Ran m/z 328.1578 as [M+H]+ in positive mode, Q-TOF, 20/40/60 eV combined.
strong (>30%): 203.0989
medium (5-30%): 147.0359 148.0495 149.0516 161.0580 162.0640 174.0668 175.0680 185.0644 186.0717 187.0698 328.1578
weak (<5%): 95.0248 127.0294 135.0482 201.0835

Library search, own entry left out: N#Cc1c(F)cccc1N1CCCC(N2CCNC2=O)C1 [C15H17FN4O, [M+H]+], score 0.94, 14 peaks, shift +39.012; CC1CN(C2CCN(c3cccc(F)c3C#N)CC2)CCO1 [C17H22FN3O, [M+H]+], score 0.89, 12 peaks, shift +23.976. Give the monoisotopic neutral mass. 327.1495. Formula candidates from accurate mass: C17H18FN5O (+3.0 ppm), C13H24ClF2N3O2 (-6.1 ppm), C12H25NO9 (-7.4 ppm); 34 CHNOPSFCl formulas within 10 ppm. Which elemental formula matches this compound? C17H18FN5O. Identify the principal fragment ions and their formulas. 203.0989 C12H12FN2+; 186.0717 C12H9FN+; 185.0644 C12H8FN+; 175.0680 C10H8FN2+; 174.0668 C9H8N3O+; 149.0516 C8H6FN2+; 148.0495 C7H6N3O+; 147.0359 C8H4FN2+. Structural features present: amide, aniline nitrogen, nitrile, benzene ring, piperidine, pyrazole, aryl fluoride. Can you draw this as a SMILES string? n1c(C(=O)NC)ccn1C1CCCN(c2cccc(F)c2C#N)C1.
